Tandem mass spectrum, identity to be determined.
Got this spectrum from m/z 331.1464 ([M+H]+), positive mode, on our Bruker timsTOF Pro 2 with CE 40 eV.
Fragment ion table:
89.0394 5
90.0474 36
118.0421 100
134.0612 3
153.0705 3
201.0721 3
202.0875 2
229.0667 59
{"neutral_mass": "330.1380", "precursor_ion": "C18H20FN2O3+", "fragments": "229.0667 C14H10FO2+", "formula": "C18H19FN2O3", "rdbe": "10", "groups": "amide; benzene ring; aryl fluoride", "smiles": "NC(=O)CCCNC(=O)c1cccc(COc2cccc(F)c2)c1", "name": "4-({3-[(3-fluorophenoxy)methyl]phenyl}formamido)butanamide"}
